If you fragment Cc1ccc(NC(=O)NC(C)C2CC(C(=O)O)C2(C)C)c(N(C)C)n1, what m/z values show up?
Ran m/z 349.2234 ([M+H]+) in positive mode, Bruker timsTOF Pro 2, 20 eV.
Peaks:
strong (30-100%) at m/z 349.2241 [C18H29N4O3+],178.0984 [C9H12N3O+],152.1192 [C8H14N3+].
medium (5-30%) at m/z 172.1338 [C9H18NO2+].
weak (0-5%) at m/z 137.0953 [C9H13O+].
